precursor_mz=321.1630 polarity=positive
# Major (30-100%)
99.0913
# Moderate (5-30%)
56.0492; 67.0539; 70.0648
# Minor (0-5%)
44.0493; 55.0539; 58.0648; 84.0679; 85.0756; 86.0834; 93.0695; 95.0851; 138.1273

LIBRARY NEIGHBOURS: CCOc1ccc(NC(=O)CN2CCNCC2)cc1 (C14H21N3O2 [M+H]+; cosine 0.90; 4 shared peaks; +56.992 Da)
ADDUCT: [M+H]+
NEUTRAL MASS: 320.1558
CANDIDATE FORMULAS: C17H24N2O2S (-0.4 ppm), C17H21F5 (-1.9 ppm), C14H22F2N2O4 (+3.0 ppm), C14H25FN2O3S (-4.0 ppm), C19H25ClO2 (+4.4 ppm); 16 CHNOPSFCl formulas within 5 ppm
FORMULA: C17H24N2O2S
PRECURSOR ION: C17H25N2O2S+
SMILES: O=S(=O)(c1ccccc1)N1CCN(CC2CC=CCC2)CC1
INSTRUMENT: Orbitrap ID-X
COLLISION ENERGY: 60% (normalized)
